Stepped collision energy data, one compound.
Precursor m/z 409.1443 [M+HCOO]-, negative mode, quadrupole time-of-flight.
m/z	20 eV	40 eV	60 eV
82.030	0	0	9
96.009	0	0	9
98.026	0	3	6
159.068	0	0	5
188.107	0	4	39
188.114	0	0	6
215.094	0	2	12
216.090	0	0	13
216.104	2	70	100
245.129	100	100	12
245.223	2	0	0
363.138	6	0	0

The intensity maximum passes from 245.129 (C14H17N2O2-) at low energy to 216.104 (C13H14NO2-) at high energy.
{"fragments": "245.129 C14H17N2O2-; 216.104 C13H14NO2-; 188.107 C12H14NO-", "formula": "C18H24N2O4S", "smiles": "CCC(NC(=O)C1CC(=O)N(C2CCS(=O)(=O)C2)C1)c1ccccc1"}
